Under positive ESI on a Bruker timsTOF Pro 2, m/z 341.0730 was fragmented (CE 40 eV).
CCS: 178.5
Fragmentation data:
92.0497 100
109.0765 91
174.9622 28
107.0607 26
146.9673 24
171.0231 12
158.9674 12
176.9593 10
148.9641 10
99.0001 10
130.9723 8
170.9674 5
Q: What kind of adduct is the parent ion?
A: [M+H]+
Q: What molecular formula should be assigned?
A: C15H17ClN2O3S
Q: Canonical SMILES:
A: CCCOc1ccc(Cl)cc1S(=O)(=O)NCc1ccccn1
